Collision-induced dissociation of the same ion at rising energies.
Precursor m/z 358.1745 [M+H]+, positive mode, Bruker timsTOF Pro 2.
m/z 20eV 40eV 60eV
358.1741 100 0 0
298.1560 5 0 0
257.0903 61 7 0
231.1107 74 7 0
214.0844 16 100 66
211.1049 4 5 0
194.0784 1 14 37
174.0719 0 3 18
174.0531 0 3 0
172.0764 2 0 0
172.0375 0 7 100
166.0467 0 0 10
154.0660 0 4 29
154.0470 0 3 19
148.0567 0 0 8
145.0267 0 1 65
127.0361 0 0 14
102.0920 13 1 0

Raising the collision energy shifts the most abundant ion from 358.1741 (C17H23F3N3O2+) to 172.0375 (C8H5F3N+).
Assigned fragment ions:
257.0903 C12H12F3N2O+, 231.1107 C11H14F3N2+, 214.0844 C11H11F3N+, 174.0719 C11H9FN+, 172.0375 C8H5F3N+, 166.0467 C9H6F2N+, 145.0267 C7H4F3+, 102.0920 C5H12NO+
Determine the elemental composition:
C17H22F3N3O2
Suggested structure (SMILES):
O=C(NC1CCN(c2ccccc2C(F)(F)F)C1)NC1(CO)CCC1
